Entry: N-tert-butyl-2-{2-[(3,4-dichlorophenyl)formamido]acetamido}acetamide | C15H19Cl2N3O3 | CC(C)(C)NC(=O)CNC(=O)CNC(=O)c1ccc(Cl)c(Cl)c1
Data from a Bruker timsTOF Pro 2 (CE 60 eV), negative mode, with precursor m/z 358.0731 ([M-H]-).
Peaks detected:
MAJOR (above 30% of base peak):
129.103
MODERATE (5-30%):
99.020	113.036	127.089	144.960
MINOR (below 5%):
74.024	85.042	155.083
CCS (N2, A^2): 181.6
